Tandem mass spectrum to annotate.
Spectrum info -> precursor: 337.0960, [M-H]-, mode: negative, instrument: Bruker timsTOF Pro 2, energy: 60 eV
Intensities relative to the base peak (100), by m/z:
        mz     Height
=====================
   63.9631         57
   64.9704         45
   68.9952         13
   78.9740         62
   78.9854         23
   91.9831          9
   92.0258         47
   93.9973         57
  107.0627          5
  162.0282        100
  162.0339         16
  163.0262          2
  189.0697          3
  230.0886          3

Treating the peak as [M-H]- leaves a neutral of 337.0960 + 1.0073 = 338.1033 Da.
Mass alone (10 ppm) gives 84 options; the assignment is C12H17F3N4O2S, error +2.5 ppm, RDBE 5.
Going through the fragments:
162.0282 C5H3F3N3-, loss of C7H13NO2S
93.9973 CH4NO2S-, loss of C11H12F3N3
92.0258 C4H2N3-, loss of C8H14F3NO2S
78.9740 HNO2S-, loss of C12H15F3N3
63.9631 O2S-, loss of C12H16F3N4
Which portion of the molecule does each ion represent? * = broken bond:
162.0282 *N(*)c1nccc(C(F)(F)F)n1
93.9973 *NS(C)(=O)=O
78.9740 *NS(*)(=O)=O
It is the C12H17F3N4O2S compound drawn as CS(=O)(=O)NCC1CCCN(c2nccc(C(F)(F)F)n2)C1.
